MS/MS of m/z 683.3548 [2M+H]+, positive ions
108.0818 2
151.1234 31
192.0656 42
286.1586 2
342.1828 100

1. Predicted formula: C19H23N3O3
2. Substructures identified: amide, phenol, benzene ring, piperidine
3. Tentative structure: C1CC(n2cccc2)CCN1C(=O)c1cc(NC(=O)CC)ccc1O
4. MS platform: Bruker timsTOF Pro 2
5. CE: 40 eV
6. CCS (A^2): 264.4
